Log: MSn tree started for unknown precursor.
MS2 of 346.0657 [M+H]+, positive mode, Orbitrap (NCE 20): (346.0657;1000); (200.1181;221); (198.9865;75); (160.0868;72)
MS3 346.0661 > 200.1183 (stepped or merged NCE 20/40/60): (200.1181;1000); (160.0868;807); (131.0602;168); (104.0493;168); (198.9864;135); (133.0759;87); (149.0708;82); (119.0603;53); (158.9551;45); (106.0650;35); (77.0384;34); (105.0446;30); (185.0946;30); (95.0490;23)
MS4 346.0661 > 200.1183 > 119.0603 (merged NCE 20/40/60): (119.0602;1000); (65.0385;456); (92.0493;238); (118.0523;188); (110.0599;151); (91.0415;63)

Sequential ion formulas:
C15H17BrN5+ -(C3H3BrN2)-> C12H14N3+ -(C5H7N)-> C7H7N2+
Q: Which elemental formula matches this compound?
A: C15H16BrN5
Q: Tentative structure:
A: Cc1cc(C)c(C#N)c(N2CC(Cn3cc(Br)cn3)C2)n1
Q: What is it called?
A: 2-{3-[(4-bromo-1H-pyrazol-1-yl)methyl]azetidin-1-yl}-4,6-dimethylpyridine-3-carbonitrile
